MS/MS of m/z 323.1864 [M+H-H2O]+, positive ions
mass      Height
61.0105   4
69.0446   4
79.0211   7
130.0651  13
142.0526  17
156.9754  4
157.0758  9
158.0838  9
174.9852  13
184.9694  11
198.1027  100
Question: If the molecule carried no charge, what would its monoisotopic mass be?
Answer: 340.1899
Question: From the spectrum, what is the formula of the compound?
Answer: C19H24N4O2
Question: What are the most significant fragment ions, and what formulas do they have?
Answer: 198.1027 C12H12N3+, 157.0758 C10H9N2+, 142.0526 C9H6N2+
Question: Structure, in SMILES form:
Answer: CC(=O)NC1(C(=O)Nc2cc(C)n(-c3ccccc3)n2)CCCCC1
Question: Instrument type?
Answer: Orbitrap ID-X
Question: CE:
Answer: NCE 60
